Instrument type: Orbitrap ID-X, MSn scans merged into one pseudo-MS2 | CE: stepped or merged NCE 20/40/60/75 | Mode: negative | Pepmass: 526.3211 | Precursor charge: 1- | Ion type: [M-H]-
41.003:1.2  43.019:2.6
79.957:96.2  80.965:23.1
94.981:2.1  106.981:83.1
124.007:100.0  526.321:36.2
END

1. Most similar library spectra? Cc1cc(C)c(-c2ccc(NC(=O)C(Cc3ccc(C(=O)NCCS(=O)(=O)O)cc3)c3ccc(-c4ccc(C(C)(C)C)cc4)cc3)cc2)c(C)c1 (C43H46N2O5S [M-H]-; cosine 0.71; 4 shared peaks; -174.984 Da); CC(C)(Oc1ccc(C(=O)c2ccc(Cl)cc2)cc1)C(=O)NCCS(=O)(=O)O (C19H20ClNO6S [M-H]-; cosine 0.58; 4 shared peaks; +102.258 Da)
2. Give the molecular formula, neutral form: C28H49NO6S
3. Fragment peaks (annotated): 124.007 C2H6NO3S-; 106.981 C2H3O3S-; 80.965 HO3S-; 79.957 O3S-
4. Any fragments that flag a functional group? 124.007 = taurine; 79.957 = SO3 radical anion
5. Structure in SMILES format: CCC1C(O)C2C3CCC(C(C)CCC(=O)NCCS(=O)(=O)O)C3(C)CCC2C2(C)CCC(O)CC12
6. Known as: Tauro-Obeticholic acid
